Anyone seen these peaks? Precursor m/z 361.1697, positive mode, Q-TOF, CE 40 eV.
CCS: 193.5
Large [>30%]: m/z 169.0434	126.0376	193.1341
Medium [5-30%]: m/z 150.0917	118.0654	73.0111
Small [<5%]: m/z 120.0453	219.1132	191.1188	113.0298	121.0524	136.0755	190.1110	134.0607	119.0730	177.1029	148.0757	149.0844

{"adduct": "[M+H]+", "formula": "C18H24N4O2S", "fragments": "219.1132 C12H15N2O2+, 193.1341 C11H17N2O+, 191.1188 C11H15N2O+, 169.0434 C7H9N2OS+, 150.0917 C9H12NO+, 126.0376 C6H8NS+, 120.0453 C7H6NO+, 118.0654 C8H8N+", "groups": "methoxy, aniline nitrogen, urea, benzene ring, piperazine, thiazole", "name": "4-(2-methoxyphenyl)-N-[2-(5-methyl-1,3-thiazol-2-yl)ethyl]piperazine-1-carboxamide", "smiles": "N1(c2ccccc2OC)CCN(C(=O)NCCc2ncc(C)s2)CC1"}
